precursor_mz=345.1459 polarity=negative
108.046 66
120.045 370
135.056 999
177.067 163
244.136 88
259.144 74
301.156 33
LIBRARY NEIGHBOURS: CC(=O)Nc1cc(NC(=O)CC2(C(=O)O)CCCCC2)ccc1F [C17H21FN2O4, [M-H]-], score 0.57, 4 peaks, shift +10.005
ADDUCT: [M-H]-
NEUTRAL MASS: 346.1529
CANDIDATE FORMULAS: C9H24FN6O5P (+0.6 ppm), C18H22N2O5 (+0.9 ppm), C11H28ClN4O4P (-1.4 ppm), C15H23FN2O6 (-2.4 ppm), C10H27ClN6O3S (-6.4 ppm); 68 CHNOPSFCl formulas within 10 ppm
FORMULA: C18H22N2O5
RDBE: 9
SMILES: N(C(=O)C1(C(=O)O)C(C)(C)C1(C)C)c1ccc2c(c1)N(C)C(=O)CO2
INSTRUMENT: Bruker timsTOF Pro 2
COLLISION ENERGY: 40 eV
CCS: 190.0
